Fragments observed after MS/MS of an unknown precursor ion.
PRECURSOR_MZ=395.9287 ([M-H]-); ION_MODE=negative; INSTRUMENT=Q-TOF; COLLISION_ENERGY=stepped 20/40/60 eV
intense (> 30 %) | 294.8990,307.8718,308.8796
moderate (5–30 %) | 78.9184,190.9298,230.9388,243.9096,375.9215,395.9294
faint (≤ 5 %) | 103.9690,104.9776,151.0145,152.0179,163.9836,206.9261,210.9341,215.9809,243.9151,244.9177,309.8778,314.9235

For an [M-H]- ion, the uncharged species has mass 395.9287 + 1.0073 = 396.9360 Da.
Elemental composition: C11H10BrF2N3O2S2, -1.5 ppm, RDBE 7.
Fragment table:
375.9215 C11H8BrFN3O2S2-, loss of hydrogen fluoride (FH)
78.9184 Br-, loss of C11H9F2N3O2S2; bromide
Conclusion: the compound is CC(C)c1nnc(NS(=O)(=O)c2cc(F)c(Br)cc2F)s1, formula C11H10BrF2N3O2S2.
